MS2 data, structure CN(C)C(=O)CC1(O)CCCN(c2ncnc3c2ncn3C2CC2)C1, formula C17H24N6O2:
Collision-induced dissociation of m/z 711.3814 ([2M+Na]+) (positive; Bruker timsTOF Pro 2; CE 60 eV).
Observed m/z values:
[
137.107 -> I=2 [C8H13N2+]
280.116 -> I=10 [C13H15N5NaO+]
367.186 -> I=100 [C17H24N6NaO2+]
]
CCS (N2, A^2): 254.3
